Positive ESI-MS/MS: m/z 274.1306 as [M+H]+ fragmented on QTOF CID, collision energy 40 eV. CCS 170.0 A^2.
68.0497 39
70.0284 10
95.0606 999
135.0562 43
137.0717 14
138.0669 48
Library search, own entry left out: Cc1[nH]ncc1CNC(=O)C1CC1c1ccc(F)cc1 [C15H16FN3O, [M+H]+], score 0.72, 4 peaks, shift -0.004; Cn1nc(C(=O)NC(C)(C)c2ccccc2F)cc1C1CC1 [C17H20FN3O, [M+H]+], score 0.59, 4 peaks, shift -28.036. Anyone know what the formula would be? C13H15N5O2. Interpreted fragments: 138.0669 C6H8N3O+, 135.0562 C7H7N2O+, 95.0606 C5H7N2+. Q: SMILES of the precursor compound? O=C(NCCc1ncc[nH]1)c1cc(=O)[nH]c(C2CC2)n1.
